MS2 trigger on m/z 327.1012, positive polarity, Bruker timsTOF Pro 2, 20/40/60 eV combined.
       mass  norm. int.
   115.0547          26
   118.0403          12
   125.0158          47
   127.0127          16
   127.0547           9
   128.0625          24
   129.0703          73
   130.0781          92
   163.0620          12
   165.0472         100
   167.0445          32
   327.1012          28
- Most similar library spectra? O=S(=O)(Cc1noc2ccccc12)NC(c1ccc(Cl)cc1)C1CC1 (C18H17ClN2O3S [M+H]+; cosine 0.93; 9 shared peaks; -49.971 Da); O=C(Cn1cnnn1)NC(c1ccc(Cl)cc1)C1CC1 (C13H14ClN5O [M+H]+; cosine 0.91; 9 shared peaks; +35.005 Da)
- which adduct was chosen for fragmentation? [M+H]+
- Formula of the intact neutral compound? C17H15ClN4O
- Write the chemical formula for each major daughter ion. 165.0472 C10H10Cl+; 163.0620 C7H7N4O+; 130.0781 C10H10+; 129.0703 C10H9+; 128.0625 C10H8+; 125.0158 C7H6Cl+; 118.0403 C6H4N3+; 115.0547 C9H7+
- Output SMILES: O=C(NC(c1ccc(Cl)cc1)C1CC1)c1nccn2ccnc12
